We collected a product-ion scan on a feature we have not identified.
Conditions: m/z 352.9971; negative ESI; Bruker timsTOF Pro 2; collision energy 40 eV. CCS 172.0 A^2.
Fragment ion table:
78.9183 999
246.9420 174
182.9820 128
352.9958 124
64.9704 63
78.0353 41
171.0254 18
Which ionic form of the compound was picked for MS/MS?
[M-H]-
Neutral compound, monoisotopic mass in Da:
354.0038
Formula, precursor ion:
C14H14BrN2O2S-
Assignment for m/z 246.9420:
C8H8BrO2S-
Mass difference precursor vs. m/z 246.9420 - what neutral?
C6H6N2
Which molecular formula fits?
C14H15BrN2O2S
Predicted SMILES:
Cc1cc(S(=O)(=O)NCc2cccnc2)c(C)cc1Br
